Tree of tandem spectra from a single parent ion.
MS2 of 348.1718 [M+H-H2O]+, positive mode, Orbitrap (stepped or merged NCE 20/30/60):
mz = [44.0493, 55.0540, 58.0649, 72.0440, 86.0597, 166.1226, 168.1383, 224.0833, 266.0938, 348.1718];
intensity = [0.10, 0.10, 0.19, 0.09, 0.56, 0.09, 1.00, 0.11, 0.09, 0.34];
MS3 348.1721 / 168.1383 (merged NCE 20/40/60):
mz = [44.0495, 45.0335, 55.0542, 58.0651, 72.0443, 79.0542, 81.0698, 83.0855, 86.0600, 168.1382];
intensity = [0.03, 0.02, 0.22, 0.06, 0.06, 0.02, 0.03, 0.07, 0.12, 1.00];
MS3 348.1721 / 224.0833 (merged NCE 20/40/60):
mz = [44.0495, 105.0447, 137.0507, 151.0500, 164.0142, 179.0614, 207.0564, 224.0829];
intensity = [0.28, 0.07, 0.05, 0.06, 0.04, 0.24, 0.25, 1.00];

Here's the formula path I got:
C18H23FN3O3+, minus C8H5FN2O2 gives C10H18NO+
C18H23FN3O3+, minus C8H12O gives C10H11FN3O2+
FORMULA	C18H24FN3O4
SMILES	NC(=O)c1cc(NC(=O)N2CCOCC2C2CCCCC2O)ccc1F
